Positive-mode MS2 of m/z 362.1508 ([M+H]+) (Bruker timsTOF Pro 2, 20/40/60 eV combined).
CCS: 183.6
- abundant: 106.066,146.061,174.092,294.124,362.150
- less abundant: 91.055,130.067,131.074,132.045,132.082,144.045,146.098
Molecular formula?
C21H19N3O3
Compound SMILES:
C1(C(=O)Nc2cccc(CNC(=O)c3cc4ccccc4c(=O)[nH]3)c2)CC1
